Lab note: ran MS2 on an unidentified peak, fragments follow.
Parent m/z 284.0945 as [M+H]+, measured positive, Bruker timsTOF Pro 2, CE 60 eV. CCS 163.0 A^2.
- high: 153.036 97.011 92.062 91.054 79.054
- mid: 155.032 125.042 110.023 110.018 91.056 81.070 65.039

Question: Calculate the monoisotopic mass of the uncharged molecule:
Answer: 283.0878
Question: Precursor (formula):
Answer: C13H18NO4S+
Question: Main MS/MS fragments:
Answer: 153.036 C8H9OS+, 110.023 C5H4NO2+, 110.018 C6H6S+, 97.011 C5H5S+, 65.039 C5H5+
Question: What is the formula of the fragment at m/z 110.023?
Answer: C5H4NO2+
Question: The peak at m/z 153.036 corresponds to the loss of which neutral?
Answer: C5H9NO3
Question: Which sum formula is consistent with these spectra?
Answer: C13H17NO4S
Question: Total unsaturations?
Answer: 6
Question: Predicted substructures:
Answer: carboxylic acid, amide, morpholine, thiophene
Question: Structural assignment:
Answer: C1CN(C(=O)c2cc(CC)c(C)s2)C(C(=O)O)CO1
Question: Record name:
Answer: 4-(4-ethyl-5-methylthiophene-2-carbonyl)morpholine-3-carboxylic acid
